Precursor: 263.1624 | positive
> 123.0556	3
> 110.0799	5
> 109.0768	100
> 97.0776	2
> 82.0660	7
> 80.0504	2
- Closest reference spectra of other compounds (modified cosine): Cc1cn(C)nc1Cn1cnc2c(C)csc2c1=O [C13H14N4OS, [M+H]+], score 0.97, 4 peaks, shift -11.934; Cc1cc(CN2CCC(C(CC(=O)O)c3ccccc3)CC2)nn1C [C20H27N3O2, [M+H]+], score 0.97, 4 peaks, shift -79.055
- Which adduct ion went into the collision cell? [M+H]+
- What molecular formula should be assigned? C12H18N6O
- Determine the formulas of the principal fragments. 109.0768 C6H9N2+
- Groups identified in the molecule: amide, pyrazole
- Give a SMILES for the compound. Cc1cc(CNc2[nH]ncc2C(=O)N(C)C)nn1C
- MS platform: Bruker timsTOF Pro 2
- Which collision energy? 60 eV
